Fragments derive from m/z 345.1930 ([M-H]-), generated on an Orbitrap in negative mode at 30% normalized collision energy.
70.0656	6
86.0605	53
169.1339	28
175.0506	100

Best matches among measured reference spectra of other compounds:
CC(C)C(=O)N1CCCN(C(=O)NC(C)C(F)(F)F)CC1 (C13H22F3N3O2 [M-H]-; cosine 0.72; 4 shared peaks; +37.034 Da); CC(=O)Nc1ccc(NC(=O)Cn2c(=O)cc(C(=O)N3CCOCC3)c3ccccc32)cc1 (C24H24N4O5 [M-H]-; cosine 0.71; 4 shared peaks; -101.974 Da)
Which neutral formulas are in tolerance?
C18H26N4O3 (-0.6 ppm), C18H34O2S2 (+0.7 ppm), C11H26N10OS (-2.6 ppm), C15H27FN4O4 (-3.9 ppm); 16 CHNOPSFCl formulas within 5 ppm
Neutral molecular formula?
C18H26N4O3
The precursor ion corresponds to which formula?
C18H25N4O3-
Can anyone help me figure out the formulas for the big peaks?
175.0506 C9H7N2O2-; 169.1339 C9H17N2O-; 86.0605 C4H8NO-; 70.0656 C4H8N-
Detected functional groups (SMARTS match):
amide; urea; benzene ring
Top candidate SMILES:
CC(=O)Nc1cccc(NC(=O)N2CCCN(C(=O)C(C)C)CC2)c1
